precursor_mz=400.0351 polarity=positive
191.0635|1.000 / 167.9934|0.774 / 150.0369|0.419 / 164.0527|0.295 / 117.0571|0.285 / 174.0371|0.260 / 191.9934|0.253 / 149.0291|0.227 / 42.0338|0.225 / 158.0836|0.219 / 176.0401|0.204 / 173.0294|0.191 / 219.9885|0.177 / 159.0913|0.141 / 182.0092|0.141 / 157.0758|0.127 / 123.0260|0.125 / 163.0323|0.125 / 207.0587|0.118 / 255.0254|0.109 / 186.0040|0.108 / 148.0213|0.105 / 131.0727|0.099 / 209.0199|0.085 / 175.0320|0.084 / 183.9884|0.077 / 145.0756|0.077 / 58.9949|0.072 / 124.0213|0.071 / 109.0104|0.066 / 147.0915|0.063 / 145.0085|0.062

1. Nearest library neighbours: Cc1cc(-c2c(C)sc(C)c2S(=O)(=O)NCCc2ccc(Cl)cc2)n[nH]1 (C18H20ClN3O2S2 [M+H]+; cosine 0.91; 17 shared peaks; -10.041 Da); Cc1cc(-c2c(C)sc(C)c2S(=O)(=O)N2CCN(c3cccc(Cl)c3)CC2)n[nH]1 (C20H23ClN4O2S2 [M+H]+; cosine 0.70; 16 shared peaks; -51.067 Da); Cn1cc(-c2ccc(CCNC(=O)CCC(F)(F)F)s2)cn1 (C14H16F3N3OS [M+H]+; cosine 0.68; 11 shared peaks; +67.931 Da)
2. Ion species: [M+H]+
3. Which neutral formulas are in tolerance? C16H15ClFN3O2S2 (0.0 ppm), C22H7F2N3OS (+0.1 ppm), C9H13ClF3N3O9 (-3.6 ppm); 111 CHNOPSFCl formulas within 5 ppm
4. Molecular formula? C16H15ClFN3O2S2
5. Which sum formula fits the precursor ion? C16H16ClFN3O2S2+
6. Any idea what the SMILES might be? Cc1cc(-c2c(C)sc(C)c2S(=O)(=O)Nc2ccc(F)c(Cl)c2)n[nH]1
7. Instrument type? Orbitrap ID-X
8. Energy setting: 60% (normalized)
